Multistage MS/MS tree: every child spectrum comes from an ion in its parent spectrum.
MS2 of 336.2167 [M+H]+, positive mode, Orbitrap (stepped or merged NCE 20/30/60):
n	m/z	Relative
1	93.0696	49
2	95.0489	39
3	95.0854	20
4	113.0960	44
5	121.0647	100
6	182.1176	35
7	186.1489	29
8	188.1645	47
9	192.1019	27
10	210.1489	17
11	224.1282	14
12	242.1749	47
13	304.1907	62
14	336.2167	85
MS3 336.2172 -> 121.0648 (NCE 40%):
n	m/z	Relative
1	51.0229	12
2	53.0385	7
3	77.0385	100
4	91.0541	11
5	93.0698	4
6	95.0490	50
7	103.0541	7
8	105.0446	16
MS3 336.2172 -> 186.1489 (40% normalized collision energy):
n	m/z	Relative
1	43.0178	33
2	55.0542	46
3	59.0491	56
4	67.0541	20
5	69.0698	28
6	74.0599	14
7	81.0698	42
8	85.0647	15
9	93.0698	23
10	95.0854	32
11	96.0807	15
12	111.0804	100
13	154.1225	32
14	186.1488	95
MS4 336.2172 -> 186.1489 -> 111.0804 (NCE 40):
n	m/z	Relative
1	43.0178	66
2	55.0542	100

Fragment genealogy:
C19H30NO4+ -(C11H21NO3)-> C8H9O+
C19H30NO4+ -(C9H10O2)-> C10H20NO2+ -(C3H9NO)-> C7H11O+
1. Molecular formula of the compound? C19H29NO4
2. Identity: N-(2-methoxyethyl)-N-[(4-methyloxan-4-yl)methyl]-2-phenoxypropanamide
3. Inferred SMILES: COCCN(CC1(C)CCOCC1)C(=O)C(C)Oc1ccccc1
